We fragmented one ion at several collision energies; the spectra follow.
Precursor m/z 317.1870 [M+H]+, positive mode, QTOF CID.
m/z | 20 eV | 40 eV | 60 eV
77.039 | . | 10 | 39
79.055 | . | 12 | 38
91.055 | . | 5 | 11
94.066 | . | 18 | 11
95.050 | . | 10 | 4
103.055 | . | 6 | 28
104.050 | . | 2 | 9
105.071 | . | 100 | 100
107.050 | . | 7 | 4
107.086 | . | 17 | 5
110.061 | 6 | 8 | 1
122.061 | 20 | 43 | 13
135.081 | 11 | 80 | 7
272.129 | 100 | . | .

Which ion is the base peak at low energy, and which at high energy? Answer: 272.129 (C16H18NO3+) and 105.071 (C8H9+), respectively.
Question: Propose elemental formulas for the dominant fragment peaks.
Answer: 272.129 C16H18NO3+; 135.081 C9H11O+; 122.061 C7H8NO+; 107.086 C8H11+; 105.071 C8H9+; 103.055 C8H7+; 94.066 C6H8N+; 91.055 C7H7+
Question: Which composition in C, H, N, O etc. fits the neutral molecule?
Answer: C18H24N2O3
Question: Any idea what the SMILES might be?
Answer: Cc1cc(C)cc(OCC(=O)NCC(c2ccco2)N(C)C)c1
